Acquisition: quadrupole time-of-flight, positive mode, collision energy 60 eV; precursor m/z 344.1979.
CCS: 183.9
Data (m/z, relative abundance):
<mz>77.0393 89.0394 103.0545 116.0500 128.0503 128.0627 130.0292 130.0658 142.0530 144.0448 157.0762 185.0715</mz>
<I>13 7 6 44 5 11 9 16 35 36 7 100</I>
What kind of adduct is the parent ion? [M+H]+
Neutral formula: C19H25N3O3
List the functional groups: amide, methoxy, benzene ring, morpholine, pyrazole
Any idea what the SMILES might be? COCC1CN(C(=O)c2cn(C)nc2-c2ccccc2)CC(C)(C)O1
